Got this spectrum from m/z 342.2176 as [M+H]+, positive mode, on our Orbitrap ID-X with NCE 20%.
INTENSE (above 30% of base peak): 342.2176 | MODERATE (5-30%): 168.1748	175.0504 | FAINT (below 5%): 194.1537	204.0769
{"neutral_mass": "341.2103", "precursor_ion": "C20H28N3O2+", "fragments": "175.0504 C9H7N2O2+, 168.1748 C11H22N+", "formula": "C20H27N3O2", "rdbe": "9", "groups": "lactam; urea; benzene ring", "smiles": "O=C1NCc2c(NC(=O)N3CCCC4(CCCCC4)CC3)cccc21"}
